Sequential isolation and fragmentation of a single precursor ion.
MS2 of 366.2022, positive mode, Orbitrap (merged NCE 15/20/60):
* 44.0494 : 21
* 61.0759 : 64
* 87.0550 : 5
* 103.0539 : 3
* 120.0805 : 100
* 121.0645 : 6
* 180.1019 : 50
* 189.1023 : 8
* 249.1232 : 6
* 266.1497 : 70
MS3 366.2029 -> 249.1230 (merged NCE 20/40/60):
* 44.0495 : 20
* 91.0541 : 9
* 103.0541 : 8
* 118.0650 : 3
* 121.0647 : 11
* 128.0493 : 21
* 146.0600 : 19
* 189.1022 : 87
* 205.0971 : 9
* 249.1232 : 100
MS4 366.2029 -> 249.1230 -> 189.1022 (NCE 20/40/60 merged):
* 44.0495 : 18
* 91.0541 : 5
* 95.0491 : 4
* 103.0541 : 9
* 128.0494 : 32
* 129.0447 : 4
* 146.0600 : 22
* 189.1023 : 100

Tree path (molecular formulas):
C18H28N3O5+ -(C5H11NO2)-> C13H17N2O3+ -(C2H4O2)-> C11H13N2O+
- What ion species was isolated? [M+H]+
- Provide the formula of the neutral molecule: C18H27N3O5
- Molecular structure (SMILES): COC(=O)C(Cc1ccccc1)NC(=O)NCCNC(=O)OC(C)(C)C
